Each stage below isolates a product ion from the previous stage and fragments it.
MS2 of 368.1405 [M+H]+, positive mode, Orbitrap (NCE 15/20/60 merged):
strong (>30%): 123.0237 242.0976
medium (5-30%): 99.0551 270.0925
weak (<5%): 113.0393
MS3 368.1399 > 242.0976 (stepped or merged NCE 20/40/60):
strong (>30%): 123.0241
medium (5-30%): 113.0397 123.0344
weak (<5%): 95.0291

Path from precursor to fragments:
C20H19FN3O3+ -(C5H6N2O2)-> C15H13FNO+
FORMULA	C20H18FN3O3
SMILES	Cc1cc(NC(=O)C(Cc2ccccc2)NC(=O)c2ccc(F)cc2)no1
